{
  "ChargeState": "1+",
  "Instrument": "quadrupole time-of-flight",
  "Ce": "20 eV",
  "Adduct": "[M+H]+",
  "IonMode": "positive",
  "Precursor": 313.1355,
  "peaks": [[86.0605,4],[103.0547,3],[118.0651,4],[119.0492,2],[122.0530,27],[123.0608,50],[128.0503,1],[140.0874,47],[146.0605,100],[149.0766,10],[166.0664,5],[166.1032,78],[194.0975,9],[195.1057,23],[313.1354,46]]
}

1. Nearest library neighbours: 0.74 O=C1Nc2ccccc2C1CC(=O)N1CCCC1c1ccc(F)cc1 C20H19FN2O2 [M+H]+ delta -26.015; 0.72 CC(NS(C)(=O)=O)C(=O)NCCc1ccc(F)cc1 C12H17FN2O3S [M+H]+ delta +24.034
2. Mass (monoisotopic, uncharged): 312.1274
3. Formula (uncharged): C18H17FN2O2
4. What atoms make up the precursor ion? C18H18FN2O2+
5. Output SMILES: CC(Oc1ccc(C#N)cc1)C(=O)NCCc1cccc(F)c1
